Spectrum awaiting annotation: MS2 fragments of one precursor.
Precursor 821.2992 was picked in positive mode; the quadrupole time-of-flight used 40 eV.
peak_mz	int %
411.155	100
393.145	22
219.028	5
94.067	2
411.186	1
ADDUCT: [2M+H]+
NEUTRAL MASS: 410.1464
PRECURSOR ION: C46H47F2N4O4S2+
FRAGMENTS: 219.028 C12H8FOS+
FORMULA: C23H23FN2O2S
RDBE: 13
GROUPS: amide; alcohol; benzene ring; pyridine; piperidine; thiophene; aryl fluoride
SMILES: Cc1cc(C(=O)N2CCC(O)(Cc3ccncc3)CC2)sc1-c1ccc(F)cc1
